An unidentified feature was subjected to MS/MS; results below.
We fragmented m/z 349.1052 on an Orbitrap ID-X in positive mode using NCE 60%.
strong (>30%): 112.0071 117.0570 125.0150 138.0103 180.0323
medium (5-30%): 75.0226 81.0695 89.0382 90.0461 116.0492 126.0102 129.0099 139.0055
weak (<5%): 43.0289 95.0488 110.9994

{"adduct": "[M+H]+", "formula": "C16H17ClN4O3", "smiles": "O=C(NC1CCC(C(=O)O)CC1)c1cnnn1-c1ccccc1Cl"}
